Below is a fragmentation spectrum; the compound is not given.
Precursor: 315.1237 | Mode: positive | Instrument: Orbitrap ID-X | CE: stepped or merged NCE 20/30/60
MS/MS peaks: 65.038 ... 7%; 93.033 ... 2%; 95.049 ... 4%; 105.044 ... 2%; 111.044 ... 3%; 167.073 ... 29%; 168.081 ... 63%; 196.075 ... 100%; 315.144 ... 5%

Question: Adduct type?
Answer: [M+H]+
Question: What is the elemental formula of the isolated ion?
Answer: C19H15N4O+
Question: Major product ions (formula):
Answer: 196.075 C13H10NO+, 168.081 C12H10N+, 167.073 C12H9N+
Question: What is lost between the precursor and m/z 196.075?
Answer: C6H5N3
Question: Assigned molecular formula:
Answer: C19H14N4O
Question: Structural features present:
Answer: benzene ring
Question: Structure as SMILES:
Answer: O=C(N(c1ccccc1)c1ccccc1)n1nnc2ccccc21
